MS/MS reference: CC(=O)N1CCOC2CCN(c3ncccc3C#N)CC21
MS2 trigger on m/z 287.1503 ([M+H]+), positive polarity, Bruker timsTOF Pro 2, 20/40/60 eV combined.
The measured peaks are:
**above 30% of base peak** 245.1405 [C13H17N4O+] 287.1514 [C15H19N4O2+]
**5-30%** 103.0299 [C6H3N2+] 126.0925 [C7H12NO+] 132.0568 [C7H6N3+] 184.0879 [C11H10N3+] 202.0984 [C11H12N3O+]
**below 5%** 100.0764 [C5H10NO+] 105.0452 [C6H5N2+] 156.0595 172.0882 [C10H10N3+] 183.0800
CCS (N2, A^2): 160.5
